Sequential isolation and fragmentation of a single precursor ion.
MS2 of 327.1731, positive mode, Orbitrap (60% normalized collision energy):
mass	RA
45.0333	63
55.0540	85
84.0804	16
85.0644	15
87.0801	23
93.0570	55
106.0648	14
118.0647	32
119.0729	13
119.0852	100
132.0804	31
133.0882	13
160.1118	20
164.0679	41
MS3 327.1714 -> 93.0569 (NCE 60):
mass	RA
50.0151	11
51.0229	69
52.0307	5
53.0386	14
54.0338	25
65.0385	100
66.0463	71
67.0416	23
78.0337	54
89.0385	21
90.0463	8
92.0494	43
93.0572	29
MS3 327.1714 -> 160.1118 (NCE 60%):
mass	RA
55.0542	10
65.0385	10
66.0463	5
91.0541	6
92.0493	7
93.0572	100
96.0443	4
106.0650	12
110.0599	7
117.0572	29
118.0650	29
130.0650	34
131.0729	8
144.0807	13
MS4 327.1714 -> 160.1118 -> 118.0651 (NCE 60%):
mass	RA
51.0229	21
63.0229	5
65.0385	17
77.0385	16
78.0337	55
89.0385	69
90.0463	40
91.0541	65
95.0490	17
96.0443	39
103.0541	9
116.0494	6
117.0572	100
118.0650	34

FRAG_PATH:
C16H27N2O3S+ -(C10H20NO3S)-> C6H7N+
C16H27N2O3S+ -(C5H13NO3S)-> C11H14N+ -(C3H6)-> C8H8N+
adduct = [M+H]+
formula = C16H26N2O3S
smiles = COCC(C)CS(=O)(=O)N1CCCC1CCc1ccccn1
